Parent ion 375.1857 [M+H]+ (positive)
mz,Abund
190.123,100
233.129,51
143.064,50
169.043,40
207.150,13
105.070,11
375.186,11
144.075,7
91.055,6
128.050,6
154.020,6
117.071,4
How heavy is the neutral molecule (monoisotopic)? 374.1776
Candidate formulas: C19H26N4O2S (+2.1 ppm), C26H27Cl (-4.6 ppm), C18H30O6S (+5.6 ppm); 78 CHNOPSFCl formulas within 10 ppm
Provide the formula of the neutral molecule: C19H26N4O2S
Which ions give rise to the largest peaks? 233.129 C13H17N2O2+, 207.150 C12H19N2O+, 190.123 C12H16NO+, 169.043 C7H9N2OS+, 143.064 C6H11N2S+, 128.050 C9H6N+, 105.070 C8H9+, 91.055 C7H7+
Do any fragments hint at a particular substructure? 91.055 = benzyl/tropylium
Identify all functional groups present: tertiary amine, urea, benzene ring, morpholine, thiazole
Best-matching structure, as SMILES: CC(C)c1cnc(NC(=O)NC(CN2CCOCC2)c2ccccc2)s1
Can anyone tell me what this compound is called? 1-[2-(morpholin-4-yl)-1-phenylethyl]-3-[5-(propan-2-yl)-1,3-thiazol-2-yl]urea
MS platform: Bruker timsTOF Pro 2
Energy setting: 20/40/60 eV combined
CCS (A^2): 196.0
